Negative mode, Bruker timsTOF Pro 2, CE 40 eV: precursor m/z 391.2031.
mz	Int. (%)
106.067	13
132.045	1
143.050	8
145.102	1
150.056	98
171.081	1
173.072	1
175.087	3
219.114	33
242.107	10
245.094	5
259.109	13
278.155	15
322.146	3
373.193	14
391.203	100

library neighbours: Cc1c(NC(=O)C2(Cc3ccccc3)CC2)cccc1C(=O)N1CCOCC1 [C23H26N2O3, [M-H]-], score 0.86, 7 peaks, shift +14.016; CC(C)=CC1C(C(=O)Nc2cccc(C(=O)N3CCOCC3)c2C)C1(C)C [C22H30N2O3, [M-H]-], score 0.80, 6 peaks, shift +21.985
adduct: [M-H]-
neutral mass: 392.2100
formula: C24H28N2O3
neutral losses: H2O (water) to 373.193
groups: amide, benzene ring, morpholine
smiles: Cc1c(NC(=O)CC2CCCc3ccccc32)cccc1C(=O)N1CCOCC1
